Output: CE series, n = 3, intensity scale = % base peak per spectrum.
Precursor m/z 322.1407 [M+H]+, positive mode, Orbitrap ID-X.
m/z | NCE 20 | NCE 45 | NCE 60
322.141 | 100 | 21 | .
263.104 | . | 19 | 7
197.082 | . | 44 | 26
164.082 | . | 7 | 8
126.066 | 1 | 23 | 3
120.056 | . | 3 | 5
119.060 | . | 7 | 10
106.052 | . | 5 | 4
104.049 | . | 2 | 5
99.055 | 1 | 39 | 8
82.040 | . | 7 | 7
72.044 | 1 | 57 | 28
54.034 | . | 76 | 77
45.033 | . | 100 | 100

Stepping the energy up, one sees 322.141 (C16H16N7O+) lose its lead to 45.033 (C2H5O+).
What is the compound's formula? C16H15N7O
Q: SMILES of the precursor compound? OCCn1cc(Nc2ccc3nnc(-c4ccccc4)n3n2)cn1
